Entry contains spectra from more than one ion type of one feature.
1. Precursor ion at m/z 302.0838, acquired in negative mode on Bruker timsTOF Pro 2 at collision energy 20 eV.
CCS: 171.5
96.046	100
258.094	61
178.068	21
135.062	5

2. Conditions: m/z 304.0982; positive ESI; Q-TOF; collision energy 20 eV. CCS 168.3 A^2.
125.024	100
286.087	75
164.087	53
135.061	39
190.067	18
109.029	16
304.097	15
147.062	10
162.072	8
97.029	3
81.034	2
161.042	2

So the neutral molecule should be 303.0911 from 302.0838 as [M-H]-; 303.0909 from 304.0982 as [M+H]+.
{"formula": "C16H14FNO4", "fragments": "from the [M-H]- precursor, 258.094 C15H13FNO2-; 178.068 C10H9FNO-; 135.062 C9H8F-", "smiles": "O=C(O)c1ccc(CNC(=O)C2CCc3cc(F)ccc32)o1", "name": "5-{[(5-fluoro-2,3-dihydro-1H-inden-1-yl)formamido]methyl}furan-2-carboxylic acid"}
